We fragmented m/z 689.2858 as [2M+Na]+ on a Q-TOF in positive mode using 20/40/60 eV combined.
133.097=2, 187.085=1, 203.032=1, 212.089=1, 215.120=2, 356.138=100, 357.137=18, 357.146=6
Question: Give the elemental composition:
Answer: C20H19N3O2
Question: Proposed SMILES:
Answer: N#Cc1ccccc1OCCN1CCC2(C1)C(=O)Nc1ccccc12
